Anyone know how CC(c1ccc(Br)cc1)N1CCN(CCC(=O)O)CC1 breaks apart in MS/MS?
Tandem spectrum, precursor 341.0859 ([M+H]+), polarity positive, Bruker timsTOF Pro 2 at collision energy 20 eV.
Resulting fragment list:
faint, 0-5%: m/z 157.098 [C7H13N2O2+]	104.063 [C8H8+]
moderate, 5-30%: m/z 99.092 [C5H11N2+]
intense, 30-100%: m/z 182.981 [C8H8Br+]	159.113 [C7H15N2O2+]	341.086 [C15H22BrN2O2+]
